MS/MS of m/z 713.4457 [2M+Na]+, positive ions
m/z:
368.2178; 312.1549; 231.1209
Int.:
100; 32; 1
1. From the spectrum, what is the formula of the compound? C17H27N7O
2. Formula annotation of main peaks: 368.2178 C17H27N7NaO+; 312.1549 C13H19N7NaO+
3. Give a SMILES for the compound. COC1CC(c2nc(C3CC3)n[nH]2)N(Cc2ncnn2C(C)(C)C)C1
4. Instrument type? Bruker timsTOF Pro 2
5. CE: 20/40/60 eV combined
6. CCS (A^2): 265.0
